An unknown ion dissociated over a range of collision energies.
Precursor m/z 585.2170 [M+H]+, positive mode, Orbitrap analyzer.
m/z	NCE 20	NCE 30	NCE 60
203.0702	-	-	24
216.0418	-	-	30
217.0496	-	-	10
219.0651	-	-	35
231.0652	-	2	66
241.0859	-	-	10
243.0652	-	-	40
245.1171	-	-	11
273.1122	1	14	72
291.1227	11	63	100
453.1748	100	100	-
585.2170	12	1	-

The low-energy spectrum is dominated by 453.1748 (C22H29O10+), the high-energy spectrum by 291.1227 (C16H19O5+).
Question: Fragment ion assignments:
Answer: 453.1748 C22H29O10+; 291.1227 C16H19O5+; 273.1122 C16H17O4+; 245.1171 C15H17O3+; 243.0652 C14H11O4+; 231.0652 C13H11O4+; 219.0651 C12H11O4+; 217.0496 C12H9O4+
Question: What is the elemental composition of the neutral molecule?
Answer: C27H36O14
Question: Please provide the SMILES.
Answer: COc1c2c(cc3oc(C)cc(=O)c13)OC(C(C)(C)OC1OC(COC3OCC(O)(CO)C3O)C(O)C(O)C1O)C2
